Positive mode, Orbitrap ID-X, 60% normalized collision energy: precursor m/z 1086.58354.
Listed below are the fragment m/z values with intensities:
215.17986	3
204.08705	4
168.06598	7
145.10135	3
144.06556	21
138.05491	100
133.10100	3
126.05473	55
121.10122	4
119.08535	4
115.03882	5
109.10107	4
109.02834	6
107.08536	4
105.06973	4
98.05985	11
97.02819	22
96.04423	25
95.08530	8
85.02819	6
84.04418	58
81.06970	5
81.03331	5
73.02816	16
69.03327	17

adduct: [M+H]+
formula: C54H87NO21
groups: ester; amide; alcohol; glycoside
smiles: OC1COC(OCC2OC(OC3CCC4(C)C(CCC5(C)C4CC=C4C6CC(C)(C)CCC6(C(=O)OC6OC(CO)C(O)C(O)C6O)CCC45C)C3(C)C)C(NC(C)=O)C(O)C2O)C(OC2OCC(O)C(O)C2O)C1O
